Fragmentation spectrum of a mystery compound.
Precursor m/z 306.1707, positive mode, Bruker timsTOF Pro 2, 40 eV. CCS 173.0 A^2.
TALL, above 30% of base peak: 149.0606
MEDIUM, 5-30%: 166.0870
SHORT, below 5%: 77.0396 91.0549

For [M+H]+ the neutral molecule weighs 306.1707 - 1.0073 = 305.1634.
Filtering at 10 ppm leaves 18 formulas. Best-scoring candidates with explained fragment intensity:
C10H23N7O2S +0.1 ppm, 100%
C14H24FNO5 -1.4 ppm, 100%
C17H23NO4 +2.3 ppm, 100%
C10H20FN7O3 +7.4 ppm, 100%
C8H22F3N7S +8.1 ppm, 95%
Rather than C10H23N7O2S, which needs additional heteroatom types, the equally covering C17H23NO4 is selected (+2.3 ppm, RDBE 7).
Product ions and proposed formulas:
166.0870 C9H12NO2+, loss of C8H12O2
149.0606 C9H9O2+, loss of C8H15NO2
Structural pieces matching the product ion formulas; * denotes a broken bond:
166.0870 *NC(=O)c1occ2c1CCCC2
149.0606 *C(=O)c1occ2c1CCCC2
Identified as O=C(NC1CC(O)C12CCOCC2)c1occ2c1CCCC2 (molecular formula C17H23NO4).
